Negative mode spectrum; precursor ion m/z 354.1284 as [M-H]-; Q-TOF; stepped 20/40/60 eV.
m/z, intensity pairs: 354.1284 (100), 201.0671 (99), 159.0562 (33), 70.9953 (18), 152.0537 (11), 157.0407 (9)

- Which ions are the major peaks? 201.0671 C11H9N2O2-; 159.0562 C9H7N2O-; 152.0537 C8H10NS-
- Determine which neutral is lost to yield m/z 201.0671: C8H11NS
- Composition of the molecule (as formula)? C19H21N3O2S
- Any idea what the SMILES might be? Cc1nc(CC2CC2)sc1C(=O)Nc1ccc2c(c1)CCCC(=O)N2
